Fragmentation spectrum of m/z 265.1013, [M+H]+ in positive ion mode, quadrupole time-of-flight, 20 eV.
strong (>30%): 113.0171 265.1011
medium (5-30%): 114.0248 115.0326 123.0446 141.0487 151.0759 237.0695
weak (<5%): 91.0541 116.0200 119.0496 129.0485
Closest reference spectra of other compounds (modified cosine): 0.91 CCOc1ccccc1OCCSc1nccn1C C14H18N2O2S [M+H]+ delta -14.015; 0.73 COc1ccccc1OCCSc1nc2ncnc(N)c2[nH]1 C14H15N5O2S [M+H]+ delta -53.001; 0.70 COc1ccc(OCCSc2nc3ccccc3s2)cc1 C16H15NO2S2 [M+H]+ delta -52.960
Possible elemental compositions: C10H17FN2O3S (-1.4 ppm), C13H16N2O2S (+2.9 ppm), C8H17ClN6S (+6.2 ppm), C15H14F2O2 (-8.2 ppm), C6H16F3N4O2P (-8.6 ppm); 25 CHNOPSFCl formulas within 10 ppm
Formula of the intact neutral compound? C13H16N2O2S
Substructures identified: methoxy; thioether; benzene ring; imidazole
What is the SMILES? COc1ccc(OCCSc2nccn2C)cc1
